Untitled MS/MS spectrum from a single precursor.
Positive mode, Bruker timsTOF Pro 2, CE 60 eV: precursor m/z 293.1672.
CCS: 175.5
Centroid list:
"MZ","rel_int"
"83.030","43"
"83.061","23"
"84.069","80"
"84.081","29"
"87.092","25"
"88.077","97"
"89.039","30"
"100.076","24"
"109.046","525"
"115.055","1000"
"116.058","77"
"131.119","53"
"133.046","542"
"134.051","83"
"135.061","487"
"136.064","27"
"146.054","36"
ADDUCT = [M+H]+
DIAGNOSTIC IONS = 109.046 = fluorobenzyl
FORMULA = C16H21FN2O2
SMILES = O=C(CC=Cc1ccc(F)cc1)N1CCN(CCO)CC1
